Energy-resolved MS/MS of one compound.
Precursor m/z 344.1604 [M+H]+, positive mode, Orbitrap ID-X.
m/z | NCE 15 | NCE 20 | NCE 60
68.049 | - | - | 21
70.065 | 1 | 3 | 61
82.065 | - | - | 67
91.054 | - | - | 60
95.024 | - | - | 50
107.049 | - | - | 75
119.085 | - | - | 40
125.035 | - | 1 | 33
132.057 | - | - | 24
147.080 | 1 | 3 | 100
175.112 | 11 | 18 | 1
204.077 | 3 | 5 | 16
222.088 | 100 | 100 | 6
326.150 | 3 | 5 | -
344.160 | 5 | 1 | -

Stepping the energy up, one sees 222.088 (C10H12N3O3+) lose its lead to 147.080 (C10H11O+).
{"formula": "C18H21N3O4", "smiles": "CCOc1ccc(C2CCCN2C(=O)Cn2ccc(C(=O)O)n2)cc1"}
